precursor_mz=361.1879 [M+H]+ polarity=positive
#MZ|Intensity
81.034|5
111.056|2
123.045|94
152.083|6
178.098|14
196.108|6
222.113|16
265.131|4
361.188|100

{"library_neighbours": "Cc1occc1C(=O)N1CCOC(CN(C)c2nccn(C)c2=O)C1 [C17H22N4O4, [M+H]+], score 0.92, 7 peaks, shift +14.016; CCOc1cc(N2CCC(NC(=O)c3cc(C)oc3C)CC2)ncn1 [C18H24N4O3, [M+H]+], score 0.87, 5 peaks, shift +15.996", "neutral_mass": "360.1798", "candidate_formulas": "C18H24N4O4 (+2.4 ppm), C16H29FN4S2 (-3.2 ppm), C18H27ClF2N2O (+7.3 ppm), C11H29N4O7P (+9.0 ppm); 57 CHNOPSFCl formulas within 10 ppm", "formula": "C18H24N4O4", "fragments": "265.131 C12H17N4O3+; 222.113 C12H16NO3+; 196.108 C9H14N3O2+; 178.098 C9H12N3O+; 152.083 C7H10N3O+; 123.045 C7H7O2+; 81.034 C5H5O+", "smiles": "Cc1cc(C(=O)N2CCOC(CN(C)c3nccn(C)c3=O)C2)c(C)o1", "instrument": "Bruker timsTOF Pro 2", "collision_energy": "20/40/60 eV combined", "ccs": "184.1"}
